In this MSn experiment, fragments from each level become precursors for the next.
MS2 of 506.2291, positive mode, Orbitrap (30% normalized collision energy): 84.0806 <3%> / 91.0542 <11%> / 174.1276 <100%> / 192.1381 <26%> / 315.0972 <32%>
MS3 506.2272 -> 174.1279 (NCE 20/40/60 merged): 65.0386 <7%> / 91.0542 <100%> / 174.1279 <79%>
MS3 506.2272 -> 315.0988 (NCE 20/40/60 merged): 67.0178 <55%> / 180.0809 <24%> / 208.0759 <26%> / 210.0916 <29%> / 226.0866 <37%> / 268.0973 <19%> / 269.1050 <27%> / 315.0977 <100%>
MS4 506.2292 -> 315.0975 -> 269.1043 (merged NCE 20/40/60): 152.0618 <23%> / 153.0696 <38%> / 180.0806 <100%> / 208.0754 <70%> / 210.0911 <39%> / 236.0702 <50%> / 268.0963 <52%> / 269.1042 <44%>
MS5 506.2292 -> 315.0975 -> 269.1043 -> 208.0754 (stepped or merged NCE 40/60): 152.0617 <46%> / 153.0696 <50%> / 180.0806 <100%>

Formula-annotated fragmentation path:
C28H32N3O6+ -(C16H16N2O6)-> C12H16N+
C28H32N3O6+ -(C12H17NO)-> C16H15N2O5+ -(NO2)-> C16H15NO3+ -(C2H5O2)-> C14H10NO+
- Which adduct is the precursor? [M+H]+
- Provide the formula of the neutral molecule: C28H31N3O6
- Class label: Benzylpiperidines
- Common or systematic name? Benidipine
- Can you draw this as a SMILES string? COC(=O)C1=C(C)NC(C)=C(C(=O)OC2CCCN(Cc3ccccc3)C2)C1c1cccc([N+](=O)[O-])c1
